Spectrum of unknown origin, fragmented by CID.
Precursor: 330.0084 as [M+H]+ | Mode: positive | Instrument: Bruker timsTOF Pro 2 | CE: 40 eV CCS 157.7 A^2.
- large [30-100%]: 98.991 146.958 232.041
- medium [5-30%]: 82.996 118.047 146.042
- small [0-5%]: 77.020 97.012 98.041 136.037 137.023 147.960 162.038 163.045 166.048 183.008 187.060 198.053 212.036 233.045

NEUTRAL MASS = 329.0003
PRECURSOR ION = C10H11F3NO4S2+
FRAGMENTS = 136.037 C5H5F3N+; 118.047 C5H6F2N+
FORMULA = C10H10F3NO4S2
RDBE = 5
GROUPS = carboxylic acid; sulfonamide; pyrrolidine; thiophene; trifluoromethyl
SMILES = O=C(O)C1(C(F)(F)F)CCN(S(=O)(=O)c2cccs2)C1
NAME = 1-(thiophene-2-sulfonyl)-3-(trifluoromethyl)pyrrolidine-3-carboxylic acid
